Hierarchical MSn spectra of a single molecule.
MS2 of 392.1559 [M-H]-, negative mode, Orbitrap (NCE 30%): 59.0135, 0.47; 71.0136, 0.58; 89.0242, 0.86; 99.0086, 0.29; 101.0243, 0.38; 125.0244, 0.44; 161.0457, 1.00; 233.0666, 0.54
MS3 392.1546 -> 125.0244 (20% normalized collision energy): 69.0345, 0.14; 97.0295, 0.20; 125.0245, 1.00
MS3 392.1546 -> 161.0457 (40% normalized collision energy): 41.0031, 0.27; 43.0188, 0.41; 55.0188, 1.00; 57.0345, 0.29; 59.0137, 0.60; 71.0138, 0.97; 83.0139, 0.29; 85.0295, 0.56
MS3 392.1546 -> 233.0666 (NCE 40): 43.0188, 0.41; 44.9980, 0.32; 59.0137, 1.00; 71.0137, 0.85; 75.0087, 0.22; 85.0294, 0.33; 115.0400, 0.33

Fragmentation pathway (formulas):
C16H26NO10- -(C10H21NO7)-> C6H5O3-
C16H26NO10- -(C10H17NO5)-> C6H9O5-
C16H26NO10- -(C7H13NO3)-> C9H13O7-
1. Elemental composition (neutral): C16H27NO10
2. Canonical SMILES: CC(C)C(C#N)OC1OC(COC2OCC(O)(CO)C2O)C(O)C(O)C1O
